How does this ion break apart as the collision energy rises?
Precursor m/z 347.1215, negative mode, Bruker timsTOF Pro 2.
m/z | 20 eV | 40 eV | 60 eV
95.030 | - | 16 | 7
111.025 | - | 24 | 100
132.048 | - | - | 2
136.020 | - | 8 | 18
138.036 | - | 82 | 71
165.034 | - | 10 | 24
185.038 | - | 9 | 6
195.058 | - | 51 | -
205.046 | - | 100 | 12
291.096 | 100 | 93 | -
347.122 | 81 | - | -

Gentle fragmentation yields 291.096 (C15H13F2N2O2-) as the main ion, while stronger fragmentation makes 111.025 (C6H4FO-) the main ion.
ADDUCT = [M-H]-
FRAGMENTS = 291.096 C15H13F2N2O2-; 195.058 C9H8FN2O2-; 165.034 C12H5O-; 138.036 C7H5FNO-; 136.020 C7H3FNO-; 111.025 C6H4FO-; 95.030 C6H4F-
FORMULA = C18H18F2N2O3
SMILES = CCC(=O)NCC(=O)NCc1ccc(Oc2ccccc2F)c(F)c1
